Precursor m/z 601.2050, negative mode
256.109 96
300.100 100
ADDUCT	[2M-H]-
FORMULA	C15H15N3O4
FRAGMENTS	300.100 C15H14N3O4-; 256.109 C14H14N3O2-
SMILES	O=C(O)c1cnc(N2CCOC(c3cccc(O)c3)C2)cn1
INSTRUMENT	Bruker timsTOF Pro 2
COLLISION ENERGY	40 eV
CCS	239.6
